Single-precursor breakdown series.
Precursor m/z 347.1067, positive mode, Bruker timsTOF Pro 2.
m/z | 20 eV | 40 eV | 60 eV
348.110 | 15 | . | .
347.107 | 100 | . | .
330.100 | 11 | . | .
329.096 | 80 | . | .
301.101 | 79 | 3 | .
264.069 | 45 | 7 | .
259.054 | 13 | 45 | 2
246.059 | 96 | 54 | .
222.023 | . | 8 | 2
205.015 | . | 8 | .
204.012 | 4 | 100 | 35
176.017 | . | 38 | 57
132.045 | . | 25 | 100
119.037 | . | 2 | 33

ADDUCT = [M+H]+
FRAGMENTS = 329.096 C17H17N2O3S+; 301.101 C16H17N2O2S+; 259.054 C13H11N2O2S+; 246.059 C13H12NO2S+; 204.012 C10H6NO2S+; 176.017 C9H6NOS+
FORMULA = C17H18N2O4S
SMILES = CC(C)Oc1ccc(-c2nc(C(=O)NC3(C(=O)O)CC3)cs2)cc1
